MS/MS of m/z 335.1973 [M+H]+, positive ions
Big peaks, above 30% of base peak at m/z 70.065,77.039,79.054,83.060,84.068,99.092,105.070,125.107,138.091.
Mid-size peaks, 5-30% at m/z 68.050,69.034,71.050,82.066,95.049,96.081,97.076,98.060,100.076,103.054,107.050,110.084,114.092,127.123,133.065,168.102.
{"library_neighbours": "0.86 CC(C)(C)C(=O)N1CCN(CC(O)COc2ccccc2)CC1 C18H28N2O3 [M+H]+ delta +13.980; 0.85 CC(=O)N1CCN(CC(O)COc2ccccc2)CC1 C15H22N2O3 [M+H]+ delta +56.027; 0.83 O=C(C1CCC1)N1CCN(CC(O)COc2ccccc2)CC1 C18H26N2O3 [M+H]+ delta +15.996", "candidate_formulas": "C18H26N2O4 (+2.3 ppm), C13H26F4N2O3 (+6.2 ppm), C18H27ClN4 (-7.2 ppm), C15H30N2O4S (-7.8 ppm); 28 CHNOPSFCl formulas within 10 ppm", "formula": "C18H26N2O4", "precursor_ion": "C18H27N2O4+", "diagnostic_ions": "77.039 = phenyl", "smiles": "c1ccc(OCC(O)CN2CCN(C(=O)C3CCOC3)CC2)cc1", "instrument": "Bruker timsTOF Pro 2", "collision_energy": "60 eV", "ccs": "186.3"}
